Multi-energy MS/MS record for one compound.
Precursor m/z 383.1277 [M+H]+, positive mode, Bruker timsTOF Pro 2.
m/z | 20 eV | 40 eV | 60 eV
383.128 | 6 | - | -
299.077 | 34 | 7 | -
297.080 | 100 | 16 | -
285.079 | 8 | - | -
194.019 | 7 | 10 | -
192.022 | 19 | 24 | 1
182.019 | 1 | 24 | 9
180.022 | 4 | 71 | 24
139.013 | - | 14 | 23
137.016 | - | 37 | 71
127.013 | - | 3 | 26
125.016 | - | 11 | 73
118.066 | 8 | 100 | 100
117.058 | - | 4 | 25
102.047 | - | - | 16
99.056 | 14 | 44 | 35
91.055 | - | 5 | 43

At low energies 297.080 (C17H14ClN2O+) dominates the spectrum; 118.066 (C8H8N+) does so at high energies.
Note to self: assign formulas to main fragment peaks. 297.080 C17H14ClN2O+, 192.022 C10H7ClNO+, 180.022 C9H7ClNO+, 125.016 C7H6Cl+, 118.066 C8H8N+, 117.058 C8H7N+, 102.047 C8H6+, 99.056 C4H7N2O+
Q: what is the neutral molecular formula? C20H19ClN4O2
Structure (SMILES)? O=C1NCCN1Cc1ccccc1NCc1ncc(-c2ccccc2Cl)o1
Compound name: 1-{[2-({[5-(2-chlorophenyl)-1,3-oxazol-2-yl]methyl}amino)phenyl]methyl}imidazolidin-2-one
